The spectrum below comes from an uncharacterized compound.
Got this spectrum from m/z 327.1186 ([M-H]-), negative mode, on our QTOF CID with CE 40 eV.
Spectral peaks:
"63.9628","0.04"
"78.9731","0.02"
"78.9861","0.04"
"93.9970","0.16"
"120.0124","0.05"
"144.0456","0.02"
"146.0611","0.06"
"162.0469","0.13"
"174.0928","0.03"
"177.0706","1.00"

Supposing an [M-H]- ion, M works out to 327.1186 + 1.0073 = 328.1259 Da.
formula_candidates=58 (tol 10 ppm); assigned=C15H21FN2O3S; error=+0.6 ppm; rdbe=6
Fragments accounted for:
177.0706 C6H13N2O2S-, loss of C9H7FO
162.0469 C5H10N2O2S-, loss of C10H10FO
146.0611 C9H8NO-, loss of C6H12FNO2S
120.0124 C3H6NO2S-, loss of C12H14FNO
93.9970 CH4NO2S-, loss of C14H16FNO
78.9861 CH3O2S-, loss of C14H17FN2O
63.9628 O2S-, loss of C15H20FN2O
These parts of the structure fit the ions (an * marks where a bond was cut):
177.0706 *N1CCC(NS(C)(=O)=O)CC1
162.0469 *N1CCC(NS(*)(=O)=O)CC1
93.9970 *NS(C)(=O)=O
78.9861 *S(C)(=O)=O
Output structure CS(=O)(=O)NC1CCN(C(=O)CCc2ccccc2F)CC1, formula C15H21FN2O3S.
